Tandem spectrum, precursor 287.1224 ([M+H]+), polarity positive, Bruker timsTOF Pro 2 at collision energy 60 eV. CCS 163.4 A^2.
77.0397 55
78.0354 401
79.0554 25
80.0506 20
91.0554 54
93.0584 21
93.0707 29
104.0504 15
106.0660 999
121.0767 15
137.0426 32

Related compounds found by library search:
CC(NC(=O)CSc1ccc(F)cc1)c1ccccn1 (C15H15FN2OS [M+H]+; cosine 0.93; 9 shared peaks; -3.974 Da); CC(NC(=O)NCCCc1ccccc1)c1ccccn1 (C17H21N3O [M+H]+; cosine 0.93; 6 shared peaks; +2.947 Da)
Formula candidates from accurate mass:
C16H18N2OS (+4.0 ppm), C11H24FO3PS (-5.8 ppm), C12H24ClFO2S (-6.4 ppm), C13H16F2N2O3 (+7.8 ppm), C13H22N2OS2 (-7.8 ppm); 32 CHNOPSFCl formulas within 10 ppm
Proposed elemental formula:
C16H18N2OS
Substructure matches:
amide, thioether, benzene ring, pyridine
Propose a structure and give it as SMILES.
Cc1ccccc1SCC(=O)NC(C)c1ccccn1
